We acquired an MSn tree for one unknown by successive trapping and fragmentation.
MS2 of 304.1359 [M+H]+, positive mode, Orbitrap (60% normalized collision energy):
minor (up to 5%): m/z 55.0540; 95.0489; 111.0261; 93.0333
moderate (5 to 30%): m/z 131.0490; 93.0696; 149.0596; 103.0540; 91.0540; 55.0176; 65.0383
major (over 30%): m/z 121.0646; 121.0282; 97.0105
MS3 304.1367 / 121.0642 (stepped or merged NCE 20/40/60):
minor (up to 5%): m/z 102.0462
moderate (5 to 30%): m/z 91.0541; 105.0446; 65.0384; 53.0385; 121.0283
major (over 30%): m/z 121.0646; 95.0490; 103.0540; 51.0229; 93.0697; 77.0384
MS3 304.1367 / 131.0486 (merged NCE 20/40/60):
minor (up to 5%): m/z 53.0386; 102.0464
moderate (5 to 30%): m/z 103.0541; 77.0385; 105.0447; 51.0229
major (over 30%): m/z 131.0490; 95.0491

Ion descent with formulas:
C17H22NO2S+, minus C9H13NOS gives C8H9O+
C17H22NO2S+, minus C8H15NOS gives C9H7O+
Elemental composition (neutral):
C17H21NO2S
Propose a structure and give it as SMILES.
CCOc1ccccc1C(=O)NCC(C)(C)c1ccsc1
State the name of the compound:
2-ethoxy-N-[2-methyl-2-(thiophen-3-yl)propyl]benzamide
